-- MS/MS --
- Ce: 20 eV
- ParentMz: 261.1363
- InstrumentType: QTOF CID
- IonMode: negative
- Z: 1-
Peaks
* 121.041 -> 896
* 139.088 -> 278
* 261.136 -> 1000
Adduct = [M-H]-
Candidate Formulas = C10H19FN4O3 (-2.1 ppm), C13H18N4O2 (+2.3 ppm), C11H23N2O3P (-4.0 ppm), C13H26OS2 (+4.1 ppm); 8 CHNOPSFCl formulas within 10 ppm
Formula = C13H18N4O2
Smiles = NCC1CCCCN1C(=O)c1ccc(C(N)=O)nc1
Name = 5-[2-(aminomethyl)piperidine-1-carbonyl]pyridine-2-carboxamide
